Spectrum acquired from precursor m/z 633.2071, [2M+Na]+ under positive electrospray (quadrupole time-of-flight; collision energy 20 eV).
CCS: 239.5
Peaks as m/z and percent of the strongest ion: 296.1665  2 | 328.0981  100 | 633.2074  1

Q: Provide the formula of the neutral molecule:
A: C16H19NO3S
Q: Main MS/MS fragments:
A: 328.0981 C16H19NNaO3S+
